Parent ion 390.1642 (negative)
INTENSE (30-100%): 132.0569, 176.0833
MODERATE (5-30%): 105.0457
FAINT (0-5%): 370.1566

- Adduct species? [M-H]-
- So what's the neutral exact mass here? 391.1707
- Which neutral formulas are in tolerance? C20H23F2N3O3 (+1.9 ppm), C13H20F3N9O2 (+5.8 ppm), C25H23F2NO (-8.4 ppm); 98 CHNOPSFCl formulas within 10 ppm
- Chemical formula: C20H23F2N3O3
- Major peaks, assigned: 176.0833 C9H10N3O-, 132.0569 C7H6N3-, 105.0457 C6H5N2-
- What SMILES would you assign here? CC1Cc2c(C(=O)NC3(c4ccc(F)cc4F)CCOCC3)n[nH]c2C(C)O1
- MS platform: Bruker timsTOF Pro 2
- Which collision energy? 40 eV
- Collision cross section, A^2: 196.9
